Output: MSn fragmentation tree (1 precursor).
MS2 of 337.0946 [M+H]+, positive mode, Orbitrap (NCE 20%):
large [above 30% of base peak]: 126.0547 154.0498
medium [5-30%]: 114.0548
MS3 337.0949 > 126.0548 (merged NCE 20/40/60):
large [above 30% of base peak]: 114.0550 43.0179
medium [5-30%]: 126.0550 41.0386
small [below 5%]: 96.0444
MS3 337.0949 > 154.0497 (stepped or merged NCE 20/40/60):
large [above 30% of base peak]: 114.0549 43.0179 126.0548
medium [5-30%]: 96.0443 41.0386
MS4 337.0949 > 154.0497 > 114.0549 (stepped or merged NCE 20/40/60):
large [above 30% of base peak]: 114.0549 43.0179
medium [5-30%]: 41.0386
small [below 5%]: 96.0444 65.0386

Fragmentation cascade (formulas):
C16H18ClN2O4+ -(C10H10ClNO2)-> C6H8NO2+
C16H18ClN2O4+ -(C9H10ClNO)-> C7H8NO3+ -(C2O)-> C5H8NO2+
formula: C16H17ClN2O4
name: 1-(6-chloro-2-methyl-3,4-dihydro-2H-1,4-benzoxazin-4-yl)-2-[(5-methyl-1,2-oxazol-3-yl)methoxy]ethan-1-one
smiles: CC1CN(C(=O)COCc2cc(C)on2)c2cc(Cl)ccc2O1
